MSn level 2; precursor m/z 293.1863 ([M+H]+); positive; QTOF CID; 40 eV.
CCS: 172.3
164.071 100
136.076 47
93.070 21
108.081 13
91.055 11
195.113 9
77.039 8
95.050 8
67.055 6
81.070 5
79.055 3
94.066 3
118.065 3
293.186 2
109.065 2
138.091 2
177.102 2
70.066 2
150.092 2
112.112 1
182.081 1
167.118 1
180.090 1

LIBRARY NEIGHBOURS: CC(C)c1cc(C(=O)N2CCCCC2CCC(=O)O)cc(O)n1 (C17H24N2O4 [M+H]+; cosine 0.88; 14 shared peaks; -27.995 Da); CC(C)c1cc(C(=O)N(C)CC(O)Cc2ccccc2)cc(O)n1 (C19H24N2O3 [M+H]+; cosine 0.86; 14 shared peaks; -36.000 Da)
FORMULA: C16H24N2O3
RDBE: 6
SMILES: CC(C)c1cc(C(=O)N(C)CC2CCCOC2)cc(O)n1
